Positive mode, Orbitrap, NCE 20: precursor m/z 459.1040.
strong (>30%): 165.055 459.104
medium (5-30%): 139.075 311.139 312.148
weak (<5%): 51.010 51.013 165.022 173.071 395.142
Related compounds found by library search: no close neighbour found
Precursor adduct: [M+H]+
Give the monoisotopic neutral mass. 458.0970
What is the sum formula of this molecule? C22H22N2O5S2
Major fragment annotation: 312.148 C18H20N2O3+, 311.139 C18H19N2O3+, 165.055 C9H9O3+, 139.075 C8H11O2+
Enter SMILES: COc1ccc(C(=O)Nc2ccc3c(c2)N(S(=O)(=O)c2cccs2)CCC3)c(OC)c1
